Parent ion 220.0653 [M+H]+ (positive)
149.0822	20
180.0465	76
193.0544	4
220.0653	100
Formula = C9H9N5S
Fragments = 193.0544 C8H9N4S+; 180.0465 C7H8N4S+; 149.0822 C7H9N4+
Groups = nitrile, thioether, pyrimidine
Smiles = n1c(SCC#N)nn2c(C)cc(C)nc12
Instrument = Orbitrap ID-X
Collision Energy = 20% (normalized)
